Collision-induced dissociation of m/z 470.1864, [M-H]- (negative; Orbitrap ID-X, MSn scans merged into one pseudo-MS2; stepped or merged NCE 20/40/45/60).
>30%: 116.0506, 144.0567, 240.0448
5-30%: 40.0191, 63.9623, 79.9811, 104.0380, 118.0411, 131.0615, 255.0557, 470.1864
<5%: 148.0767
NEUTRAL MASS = 471.1940
FORMULA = C23H29N5O4S
RDBE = 12
SMILES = CCc1ccccc1NC(=O)C1CCCCN1S(=O)(=O)c1ccc2c(c1)nnn2CCOC
